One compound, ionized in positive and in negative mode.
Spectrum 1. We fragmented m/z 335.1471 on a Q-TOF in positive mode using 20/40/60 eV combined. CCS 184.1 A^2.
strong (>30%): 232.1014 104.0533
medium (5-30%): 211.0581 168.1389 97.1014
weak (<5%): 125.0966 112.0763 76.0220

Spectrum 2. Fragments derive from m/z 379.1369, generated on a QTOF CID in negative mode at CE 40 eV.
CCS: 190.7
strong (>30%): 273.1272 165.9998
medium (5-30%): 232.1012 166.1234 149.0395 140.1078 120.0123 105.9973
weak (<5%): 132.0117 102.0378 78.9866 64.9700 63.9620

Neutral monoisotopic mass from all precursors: 334.1398 from 335.1471 as [M+H]+; 334.1387 from 379.1369 as [M+HCOO]-.
Formula	C14H26N2O3S2
Fragments	from the [M+H]+ precursor, 232.1014 C10H18NO3S+; 168.1389 C10H18NO+; 104.0533 C4H10NS+; 97.1014 C7H13+
Smiles	CC1(C)CC(CC(=O)NCCS(=O)(=O)N2CCSCC2)C1
Name	2-(3,3-dimethylcyclobutyl)-N-[2-(thiomorpholine-4-sulfonyl)ethyl]acetamide
